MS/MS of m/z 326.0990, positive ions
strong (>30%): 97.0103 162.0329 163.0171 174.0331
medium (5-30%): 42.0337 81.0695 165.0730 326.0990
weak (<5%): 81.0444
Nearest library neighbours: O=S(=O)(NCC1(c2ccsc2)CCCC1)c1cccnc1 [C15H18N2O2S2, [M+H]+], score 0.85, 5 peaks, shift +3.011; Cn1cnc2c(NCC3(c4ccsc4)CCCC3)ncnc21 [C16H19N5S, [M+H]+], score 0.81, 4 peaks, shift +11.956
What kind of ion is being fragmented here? [M+H]+
Monoisotopic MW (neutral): 325.0919
MolecularFormula: C14H19N3O2S2
Can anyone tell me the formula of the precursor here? C14H20N3O2S2+
Assigned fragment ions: 174.0331 C5H8N3O2S+; 162.0329 C4H8N3O2S+; 97.0103 C5H5S+
SMILES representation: Cn1cnc(S(=O)(=O)NCC2(c3cccs3)CCCC2)c1
Which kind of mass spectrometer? Orbitrap ID-X
Collision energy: stepped or merged NCE 20/30/60
